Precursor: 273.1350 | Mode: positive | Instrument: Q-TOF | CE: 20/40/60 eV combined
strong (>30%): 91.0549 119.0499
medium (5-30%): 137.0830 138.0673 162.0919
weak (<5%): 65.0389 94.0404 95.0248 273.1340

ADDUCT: [M+H]+
FRAGMENTS: 137.0830 C6H9N4+, 119.0499 C8H7O+, 91.0549 C7H7+
FORMULA: C14H16N4O2
SMILES: Cc1ccccc1C(=O)NCCNC(=O)c1ccn[nH]1
